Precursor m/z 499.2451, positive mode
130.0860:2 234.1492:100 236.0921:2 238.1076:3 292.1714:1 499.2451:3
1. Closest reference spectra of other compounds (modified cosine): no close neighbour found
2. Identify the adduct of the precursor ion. [M+H]+
3. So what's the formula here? C27H34N2O7
4. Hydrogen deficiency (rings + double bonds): 12
5. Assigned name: Moexipril
6. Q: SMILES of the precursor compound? CCOC(=O)C(CCc1ccccc1)NC(C)C(=O)N1Cc2cc(OC)c(OC)cc2CC1C(=O)O
7. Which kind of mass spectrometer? Orbitrap ID-X
8. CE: NCE 20
